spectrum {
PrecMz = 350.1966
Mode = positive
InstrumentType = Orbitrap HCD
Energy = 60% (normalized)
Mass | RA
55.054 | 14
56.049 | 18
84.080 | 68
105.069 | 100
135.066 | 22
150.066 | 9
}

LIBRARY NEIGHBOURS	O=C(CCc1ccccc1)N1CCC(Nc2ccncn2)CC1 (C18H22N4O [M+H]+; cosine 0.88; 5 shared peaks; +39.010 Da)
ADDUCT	[M+H]+
FORMULA	C20H23N5O
DIAGNOSTIC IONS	84.080 = tetrahydropyridinium (piperidine type)
NAME	2-PHENYL-1-[4-({[1,2,4]TRIAZOLO[1,5-A]PYRIDIN-8-YL}AMINO)PIPERIDIN-1-YL]PROPAN-1-ONE
SMILES	CC(C(=O)N1CCC(Nc2cccn3ncnc23)CC1)c1ccccc1
